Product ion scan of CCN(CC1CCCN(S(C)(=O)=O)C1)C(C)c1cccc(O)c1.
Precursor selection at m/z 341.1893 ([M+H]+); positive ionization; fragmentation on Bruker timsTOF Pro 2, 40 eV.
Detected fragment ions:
77.0393 (9), 91.0549 (9), 93.0706 (13), 103.0548 (13), 121.0653 (100), 122.0275 (23), 176.0744 (20), 221.1323 (40)
